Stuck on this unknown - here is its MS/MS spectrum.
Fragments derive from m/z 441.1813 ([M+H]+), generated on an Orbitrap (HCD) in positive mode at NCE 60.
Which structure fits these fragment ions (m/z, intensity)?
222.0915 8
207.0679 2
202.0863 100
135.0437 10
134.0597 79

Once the [M+H]+ adduct is accounted for, M = 441.1813 - 1.0073 = 440.1740 Da.
Candidate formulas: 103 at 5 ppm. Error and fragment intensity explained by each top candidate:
C20H24N8O2S -0.6 ppm, 100%
C27H24N2O4 +0.9 ppm, 100%
C24H25FN2O5 -1.7 ppm, 100%
Coverage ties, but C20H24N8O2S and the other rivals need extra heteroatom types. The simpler C27H24N2O4 is right (+0.9 ppm; RDBE 17).
Taking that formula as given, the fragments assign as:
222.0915 C15H12NO+, loss of C12H13NO3
202.0863 C12H12NO2+, loss of C15H13NO2
135.0437 C8H7O2+, loss of C19H18N2O2
134.0597 C8H8NO+, loss of C19H17NO3
In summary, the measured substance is COc1ccc(-c2nc(CN3C(=O)C(O)(c4ccc(C)cc4)c4ccccc43)c(C)o2)cc1, of composition C27H24N2O4.
